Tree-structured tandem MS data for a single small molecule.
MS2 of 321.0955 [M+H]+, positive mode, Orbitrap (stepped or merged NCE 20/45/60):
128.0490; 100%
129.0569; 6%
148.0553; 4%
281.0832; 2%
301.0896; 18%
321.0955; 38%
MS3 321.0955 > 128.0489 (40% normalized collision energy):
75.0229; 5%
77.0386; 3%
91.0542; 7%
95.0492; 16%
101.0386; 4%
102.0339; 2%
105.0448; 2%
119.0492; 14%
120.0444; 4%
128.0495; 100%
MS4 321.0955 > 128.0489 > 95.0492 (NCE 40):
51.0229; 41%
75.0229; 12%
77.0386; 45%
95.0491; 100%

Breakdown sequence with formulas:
C15H12F3N4O+ -(C6H6F3N3O)-> C9H6N+
Q: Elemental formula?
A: C15H11F3N4O
Q: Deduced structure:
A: Cn1cc(NC(=O)c2ccc3ncccc3c2)c(C(F)(F)F)n1
